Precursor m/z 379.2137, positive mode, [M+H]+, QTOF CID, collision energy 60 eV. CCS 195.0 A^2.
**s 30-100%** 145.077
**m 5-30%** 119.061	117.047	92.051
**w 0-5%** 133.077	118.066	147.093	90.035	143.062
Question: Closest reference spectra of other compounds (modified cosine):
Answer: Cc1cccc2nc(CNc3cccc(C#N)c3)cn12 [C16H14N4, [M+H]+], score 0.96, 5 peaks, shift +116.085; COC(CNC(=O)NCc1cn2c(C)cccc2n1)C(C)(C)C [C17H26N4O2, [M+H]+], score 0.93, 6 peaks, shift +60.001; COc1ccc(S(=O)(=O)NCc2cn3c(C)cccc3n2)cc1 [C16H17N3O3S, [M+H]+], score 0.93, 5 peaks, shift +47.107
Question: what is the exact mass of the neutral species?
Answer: 378.2056
Question: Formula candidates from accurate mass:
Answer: C13H28FN8O2P (+1.9 ppm), C22H26N4O2 (+2.2 ppm), C14H31ClN8S (-4.4 ppm), C15H31N4O5P (+8.5 ppm), C22H31FO2S (+9.4 ppm); 52 CHNOPSFCl formulas within 10 ppm
Question: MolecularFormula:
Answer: C22H26N4O2
Question: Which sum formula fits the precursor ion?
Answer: C22H27N4O2+
Question: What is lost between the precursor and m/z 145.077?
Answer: C13H18N2O2
Question: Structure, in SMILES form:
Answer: COc1ccccc1NC(=O)C1CCN(Cc2cn3c(C)cccc3n2)CC1
